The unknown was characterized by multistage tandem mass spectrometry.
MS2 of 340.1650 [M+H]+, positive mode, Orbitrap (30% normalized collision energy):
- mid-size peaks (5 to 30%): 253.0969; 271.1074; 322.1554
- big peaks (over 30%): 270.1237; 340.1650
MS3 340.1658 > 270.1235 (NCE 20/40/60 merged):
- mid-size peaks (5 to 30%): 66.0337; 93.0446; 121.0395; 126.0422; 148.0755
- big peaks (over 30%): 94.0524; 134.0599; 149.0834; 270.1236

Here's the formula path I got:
C19H22N3O3+ -(C4H6O)-> C15H16N3O2+
formula: C19H21N3O3
smiles: COc1ccc2c(c1)CCN2C(=O)c1ccnc(NC(=O)C(C)C)c1
